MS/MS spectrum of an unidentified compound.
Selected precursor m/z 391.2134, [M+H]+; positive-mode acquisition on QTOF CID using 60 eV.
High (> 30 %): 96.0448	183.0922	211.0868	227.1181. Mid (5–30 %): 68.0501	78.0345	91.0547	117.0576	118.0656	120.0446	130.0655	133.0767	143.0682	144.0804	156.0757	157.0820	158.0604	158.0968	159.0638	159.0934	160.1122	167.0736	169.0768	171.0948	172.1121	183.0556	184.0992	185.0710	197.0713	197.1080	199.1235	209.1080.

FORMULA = C23H26N4O2
SMILES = Cc1ccccc1-n1ncc(C(=O)N2CCC(Oc3cccnc3)C2)c1C(C)C
NAME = 3-({1-[1-(2-methylphenyl)-5-(propan-2-yl)-1H-pyrazole-4-carbonyl]pyrrolidin-3-yl}oxy)pyridine
